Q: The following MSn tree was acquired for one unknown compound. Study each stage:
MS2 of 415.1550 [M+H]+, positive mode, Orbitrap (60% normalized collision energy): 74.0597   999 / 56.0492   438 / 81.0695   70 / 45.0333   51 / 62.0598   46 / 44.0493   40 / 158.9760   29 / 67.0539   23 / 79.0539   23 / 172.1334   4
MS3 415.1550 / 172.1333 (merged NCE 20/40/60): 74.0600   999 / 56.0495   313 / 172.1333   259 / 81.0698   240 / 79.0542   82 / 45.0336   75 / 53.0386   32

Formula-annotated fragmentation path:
C20H29Cl2N2O3+, minus C11H11Cl2NO gives C9H18NO2+
Based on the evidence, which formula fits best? C20H28Cl2N2O3
Can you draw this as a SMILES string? CC(C)(CNC(=O)N1CCOC2(CCOCC2)CC1)c1ccc(Cl)c(Cl)c1
